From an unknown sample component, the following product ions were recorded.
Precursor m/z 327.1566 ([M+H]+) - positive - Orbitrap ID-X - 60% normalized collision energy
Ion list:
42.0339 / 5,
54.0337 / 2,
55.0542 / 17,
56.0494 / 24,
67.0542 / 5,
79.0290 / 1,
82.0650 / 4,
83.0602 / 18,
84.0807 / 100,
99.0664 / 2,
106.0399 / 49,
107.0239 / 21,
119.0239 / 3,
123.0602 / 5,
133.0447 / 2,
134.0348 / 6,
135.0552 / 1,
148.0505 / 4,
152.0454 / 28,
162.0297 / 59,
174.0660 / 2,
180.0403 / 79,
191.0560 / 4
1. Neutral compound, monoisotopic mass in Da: 326.1491
2. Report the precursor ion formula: C16H19N6O2+
3. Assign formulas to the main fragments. 162.0297 C7H4N3O2+; 106.0399 C5H4N3+; 84.0807 C5H10N+
4. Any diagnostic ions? 84.0807 = tetrahydropyridinium (piperidine type)
5. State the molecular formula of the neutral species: C16H18N6O2
6. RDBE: 11
7. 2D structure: Cc1cnn(C2CCN(C(=O)c3ccnc4[nH]c(=O)[nH]c34)CC2)c1
